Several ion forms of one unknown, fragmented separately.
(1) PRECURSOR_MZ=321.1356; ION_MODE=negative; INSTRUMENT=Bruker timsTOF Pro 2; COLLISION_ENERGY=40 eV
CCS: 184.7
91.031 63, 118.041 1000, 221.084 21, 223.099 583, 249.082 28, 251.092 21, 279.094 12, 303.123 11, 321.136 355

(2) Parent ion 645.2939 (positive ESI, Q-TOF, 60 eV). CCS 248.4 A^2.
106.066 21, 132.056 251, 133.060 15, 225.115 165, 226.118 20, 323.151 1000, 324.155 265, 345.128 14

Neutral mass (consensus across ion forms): 322.1429 from 321.1356 as [M-H]-, 322.1433 from 645.2939 as [2M+H]+
{"formula": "C18H18N4O2", "fragments": "from the [2M+H]+ precursor, 323.151 C18H19N4O2+, 225.115 C13H13N4+, 132.056 C7H6N3+", "smiles": "O=C(Nc1ccc(Cc2nnc3ccccn23)cc1)C1CCCO1"}
